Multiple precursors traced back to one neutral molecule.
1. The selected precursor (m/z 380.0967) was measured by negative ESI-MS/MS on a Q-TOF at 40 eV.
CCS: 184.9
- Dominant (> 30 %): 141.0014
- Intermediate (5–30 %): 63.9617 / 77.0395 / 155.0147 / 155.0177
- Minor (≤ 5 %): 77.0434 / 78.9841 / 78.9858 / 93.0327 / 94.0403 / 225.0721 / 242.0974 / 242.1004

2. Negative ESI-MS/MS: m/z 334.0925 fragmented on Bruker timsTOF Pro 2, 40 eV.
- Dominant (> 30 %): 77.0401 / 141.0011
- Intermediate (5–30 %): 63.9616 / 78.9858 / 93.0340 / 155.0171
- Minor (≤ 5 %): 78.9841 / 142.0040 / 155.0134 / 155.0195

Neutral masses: 335.0985 from 380.0967 as [M+HCOO]-; 335.0998 from 334.0925 as [M-H]-.
Neutral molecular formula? C17H18FNO3S. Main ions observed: from the [M-H]- precursor, 155.0171 C7H7O2S-, 141.0011 C6H5O2S-, 78.9858 CH3O2S-, 77.0401 C6H5-, 63.9616 O2S-. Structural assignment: O=C(CCc1cccc(F)c1)NCCS(=O)(=O)c1ccccc1.
